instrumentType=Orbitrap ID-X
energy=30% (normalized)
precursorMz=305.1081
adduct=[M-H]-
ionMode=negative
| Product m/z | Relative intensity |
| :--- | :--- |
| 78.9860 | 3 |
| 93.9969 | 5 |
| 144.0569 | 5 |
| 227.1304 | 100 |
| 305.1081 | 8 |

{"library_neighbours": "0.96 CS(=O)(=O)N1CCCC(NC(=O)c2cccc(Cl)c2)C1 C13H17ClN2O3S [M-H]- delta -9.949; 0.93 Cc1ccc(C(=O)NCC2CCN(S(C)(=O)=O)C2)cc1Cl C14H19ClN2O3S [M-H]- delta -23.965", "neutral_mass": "306.1150", "formula": "C14H18N4O2S", "rdbe": "8", "smiles": "CS(=O)(=O)N1CCC(CNc2ncnc3ccccc23)C1"}
